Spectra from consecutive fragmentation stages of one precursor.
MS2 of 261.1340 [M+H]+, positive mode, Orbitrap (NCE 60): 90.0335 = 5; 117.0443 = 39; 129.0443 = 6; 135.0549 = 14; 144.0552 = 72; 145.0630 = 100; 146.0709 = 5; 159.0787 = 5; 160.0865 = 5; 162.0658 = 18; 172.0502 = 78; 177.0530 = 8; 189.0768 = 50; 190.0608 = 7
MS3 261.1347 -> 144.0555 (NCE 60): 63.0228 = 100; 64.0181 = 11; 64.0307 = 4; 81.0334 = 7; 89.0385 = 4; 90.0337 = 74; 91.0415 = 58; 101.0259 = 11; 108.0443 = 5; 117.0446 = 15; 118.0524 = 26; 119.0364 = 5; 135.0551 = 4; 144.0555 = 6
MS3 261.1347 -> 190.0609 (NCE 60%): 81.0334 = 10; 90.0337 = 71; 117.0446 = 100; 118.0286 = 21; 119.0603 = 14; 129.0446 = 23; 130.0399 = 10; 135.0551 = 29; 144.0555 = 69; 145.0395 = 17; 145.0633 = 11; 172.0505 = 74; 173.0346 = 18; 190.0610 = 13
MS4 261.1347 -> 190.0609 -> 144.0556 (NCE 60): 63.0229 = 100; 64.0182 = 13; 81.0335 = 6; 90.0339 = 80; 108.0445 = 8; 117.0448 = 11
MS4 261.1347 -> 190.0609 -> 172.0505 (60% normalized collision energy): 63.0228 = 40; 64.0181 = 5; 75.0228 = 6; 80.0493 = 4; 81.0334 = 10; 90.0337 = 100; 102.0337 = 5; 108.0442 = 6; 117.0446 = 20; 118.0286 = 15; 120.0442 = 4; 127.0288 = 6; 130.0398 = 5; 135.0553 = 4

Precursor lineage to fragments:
C13H17N4O2+ -(C5H11NO2)-> C8H6N3+
Q: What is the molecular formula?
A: C13H16N4O2
Q: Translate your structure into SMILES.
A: CCC(CO)NC(=O)c1ccc2c(N)ncnc2c1
